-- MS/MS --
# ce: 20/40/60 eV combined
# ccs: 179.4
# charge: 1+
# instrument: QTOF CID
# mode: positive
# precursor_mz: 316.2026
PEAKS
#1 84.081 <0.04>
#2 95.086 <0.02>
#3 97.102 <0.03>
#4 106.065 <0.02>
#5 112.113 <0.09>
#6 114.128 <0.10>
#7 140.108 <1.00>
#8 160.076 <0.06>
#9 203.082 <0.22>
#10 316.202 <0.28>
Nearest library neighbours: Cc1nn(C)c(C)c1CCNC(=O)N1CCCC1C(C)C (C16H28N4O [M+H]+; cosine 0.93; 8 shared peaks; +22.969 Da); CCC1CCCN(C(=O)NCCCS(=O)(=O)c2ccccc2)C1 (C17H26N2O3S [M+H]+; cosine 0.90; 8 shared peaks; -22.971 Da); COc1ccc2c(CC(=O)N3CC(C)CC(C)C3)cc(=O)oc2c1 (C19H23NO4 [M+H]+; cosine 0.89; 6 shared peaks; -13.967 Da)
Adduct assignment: [M+H]+
So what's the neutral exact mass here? 315.1947
Which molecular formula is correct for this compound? C18H25N3O2
Formula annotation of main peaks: 203.082 C11H11N2O2+, 160.076 C10H10NO+, 140.108 C8H14NO+, 114.128 C7H16N+, 112.113 C7H14N+, 97.102 C7H13+, 84.081 C5H10N+
Degrees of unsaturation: 8
SMILES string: N(C(=O)N1CCCCC1CC)C1CCN(c2ccccc2)C1=O
